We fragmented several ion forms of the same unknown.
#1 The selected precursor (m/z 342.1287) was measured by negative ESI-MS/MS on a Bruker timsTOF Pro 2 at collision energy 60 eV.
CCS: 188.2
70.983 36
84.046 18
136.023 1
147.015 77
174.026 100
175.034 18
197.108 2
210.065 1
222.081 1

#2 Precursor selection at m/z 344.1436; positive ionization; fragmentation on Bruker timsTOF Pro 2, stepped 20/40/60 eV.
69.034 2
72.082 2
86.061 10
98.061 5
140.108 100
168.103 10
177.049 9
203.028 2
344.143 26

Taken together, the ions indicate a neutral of 343.1360 from 342.1287 as [M-H]-; 343.1363 from 344.1436 as [M+H]+.
Formula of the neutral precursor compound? C18H21N3O2S
Peak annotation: from the [M+H]+ precursor, 177.049 C9H9N2S+; 168.103 C9H14NO2+; 140.108 C8H14NO+; 98.061 C5H8NO+; 86.061 C4H8NO+
Translate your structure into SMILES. CC(C)C(C(=O)Nc1cnc(-c2ccccc2)s1)N1CCCC1=O
Q: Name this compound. 3-methyl-2-(2-oxopyrrolidin-1-yl)-N-(2-phenyl-1,3-thiazol-5-yl)butanamide
